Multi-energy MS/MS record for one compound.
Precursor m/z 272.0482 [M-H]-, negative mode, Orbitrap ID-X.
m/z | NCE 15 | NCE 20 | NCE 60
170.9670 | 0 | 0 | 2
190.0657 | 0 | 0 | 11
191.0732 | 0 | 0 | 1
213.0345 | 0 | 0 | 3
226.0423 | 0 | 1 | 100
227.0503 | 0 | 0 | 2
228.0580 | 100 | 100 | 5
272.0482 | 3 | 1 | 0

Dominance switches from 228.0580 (C14H11ClN-) to 226.0423 (C14H9ClN-) across the collision energy range.
1. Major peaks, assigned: 228.0580 C14H11ClN-; 226.0423 C14H9ClN-; 190.0657 C14H8N-
2. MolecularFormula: C15H12ClNO2
3. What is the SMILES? CC(C(=O)O)c1ccc2c(c1)[nH]c1ccc(Cl)cc12
4. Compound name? carprofen
